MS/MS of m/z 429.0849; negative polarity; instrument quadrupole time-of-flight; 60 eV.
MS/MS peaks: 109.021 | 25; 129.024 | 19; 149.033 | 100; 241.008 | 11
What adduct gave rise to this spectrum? [M+HCOO]-. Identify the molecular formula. C16H15F3N4O2S. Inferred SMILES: Cn1cc(S(=O)(=O)N2CCn3c(cc4ccccc43)C2)c(C(F)(F)F)n1.
